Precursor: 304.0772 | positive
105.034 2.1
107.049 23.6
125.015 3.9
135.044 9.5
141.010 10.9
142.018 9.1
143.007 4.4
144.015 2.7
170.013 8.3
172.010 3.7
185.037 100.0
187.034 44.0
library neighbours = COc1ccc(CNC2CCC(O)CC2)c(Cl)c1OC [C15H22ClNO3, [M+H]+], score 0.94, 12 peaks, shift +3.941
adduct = [M+H]+
neutral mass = 303.0696
candidate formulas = C8H15F2N3O5S (-0.4 ppm), C10H12F2N5O2P (+0.8 ppm), C13H18ClNO3S (+1.1 ppm), C19H10FNO2 (+1.2 ppm), C10H19ClFNO4S (-2.7 ppm); 52 CHNOPSFCl formulas within 10 ppm
formula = C13H18ClNO3S
fragments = 185.037 C9H10ClO2+; 142.018 C7H7ClO+; 141.010 C7H6ClO+; 135.044 C8H7O2+; 107.049 C7H7O+
groups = methoxy; tertiary amine; benzene ring; aryl chloride
smiles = c1(OC)c(OC)ccc(CN2CCS(=O)CC2)c1Cl
instrument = Bruker timsTOF Pro 2
collision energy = 40 eV
ccs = 166.0
